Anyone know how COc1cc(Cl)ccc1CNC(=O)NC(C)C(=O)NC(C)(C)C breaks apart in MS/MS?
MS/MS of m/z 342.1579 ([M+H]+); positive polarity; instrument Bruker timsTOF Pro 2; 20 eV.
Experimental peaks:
89.0708 (195, C3H9N2O+), 115.0497 (29, C4H7N2O2+), 145.1340 (999, C7H17N2O+), 155.0264 (180, C8H8ClO+), 171.1134 (23, C8H15N2O2+), 241.0745 (33, C11H14ClN2O2+), 269.0685 (139, C12H14ClN2O3+)
Ion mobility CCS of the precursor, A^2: 184.4
